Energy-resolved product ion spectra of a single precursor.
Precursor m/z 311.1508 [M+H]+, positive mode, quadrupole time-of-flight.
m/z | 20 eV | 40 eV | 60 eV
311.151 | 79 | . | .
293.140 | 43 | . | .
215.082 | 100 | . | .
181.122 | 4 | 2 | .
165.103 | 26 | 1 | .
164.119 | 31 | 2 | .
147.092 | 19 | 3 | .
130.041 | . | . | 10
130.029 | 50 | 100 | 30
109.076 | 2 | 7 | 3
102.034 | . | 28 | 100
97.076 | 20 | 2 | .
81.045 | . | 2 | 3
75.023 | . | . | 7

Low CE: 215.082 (C12H11N2O2+) most intense. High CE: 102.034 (C7H4N+) most intense.
Q: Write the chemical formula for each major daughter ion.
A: 293.140 C17H17N4O+, 215.082 C12H11N2O2+, 165.103 C9H13N2O+, 164.119 C9H14N3+, 147.092 C9H11N2+, 130.041 C7H4N3+, 130.029 C8H4NO+, 102.034 C7H4N+
Q: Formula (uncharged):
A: C17H18N4O2
Q: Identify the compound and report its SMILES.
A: CCn1cc(C2OCCC2NC(=O)c2cccc(C#N)c2)cn1
